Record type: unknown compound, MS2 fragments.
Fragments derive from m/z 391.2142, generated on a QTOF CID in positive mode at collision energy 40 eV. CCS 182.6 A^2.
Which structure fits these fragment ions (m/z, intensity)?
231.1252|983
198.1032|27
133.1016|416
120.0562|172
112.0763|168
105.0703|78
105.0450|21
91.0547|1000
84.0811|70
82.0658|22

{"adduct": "[M+H]+", "formula": "C23H26N4O2", "smiles": "CC(C)C(C(=O)N1CCC(c2nc(-c3ccccn3)no2)CC1)c1ccccc1"}
